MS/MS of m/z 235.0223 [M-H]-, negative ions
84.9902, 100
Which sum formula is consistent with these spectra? C9H7F3O4
Present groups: carboxylic acid; methoxy; benzene ring; trifluoromethyl
Substance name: 5-methoxy-2-(trifluoromethoxy)benzoic acid
Propose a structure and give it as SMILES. COc1ccc(OC(F)(F)F)c(C(=O)O)c1
Which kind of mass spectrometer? Orbitrap ID-X
Which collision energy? NCE 60%
